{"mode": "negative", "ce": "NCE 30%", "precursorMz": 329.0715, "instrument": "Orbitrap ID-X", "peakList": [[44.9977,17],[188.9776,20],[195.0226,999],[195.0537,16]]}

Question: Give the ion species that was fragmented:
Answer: [M-H]-
Question: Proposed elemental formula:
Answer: C15H14N4O3S
Question: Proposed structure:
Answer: Cn1c(=O)c2cc(C(=O)NCc3cccnc3)sc2n(C)c1=O
